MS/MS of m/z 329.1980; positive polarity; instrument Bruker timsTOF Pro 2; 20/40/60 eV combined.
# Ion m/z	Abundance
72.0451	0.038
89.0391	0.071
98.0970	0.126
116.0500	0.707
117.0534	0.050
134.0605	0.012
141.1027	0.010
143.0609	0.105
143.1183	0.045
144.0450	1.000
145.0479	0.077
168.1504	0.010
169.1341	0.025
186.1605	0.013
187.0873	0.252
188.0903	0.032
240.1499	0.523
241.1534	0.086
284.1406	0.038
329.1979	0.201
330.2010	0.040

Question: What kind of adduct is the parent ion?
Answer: [M+H]+
Question: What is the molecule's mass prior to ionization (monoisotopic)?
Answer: 328.1899
Question: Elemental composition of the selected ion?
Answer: C18H25N4O2+
Question: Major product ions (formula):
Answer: 240.1499 C15H18N3+, 144.0450 C9H6NO+, 116.0500 C8H6N+
Question: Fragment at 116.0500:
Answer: C8H6N+
Question: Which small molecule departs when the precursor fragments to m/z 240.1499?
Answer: C3H7NO2
Question: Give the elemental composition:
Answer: C18H24N4O2
Question: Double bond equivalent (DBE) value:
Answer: 9
Question: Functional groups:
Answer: amide; urea; benzene ring; indole; piperazine
Question: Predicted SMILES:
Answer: CN(C)C(=O)N1CCN(C(=O)c2cccc3cc[nH]c23)C(C)(C)C1
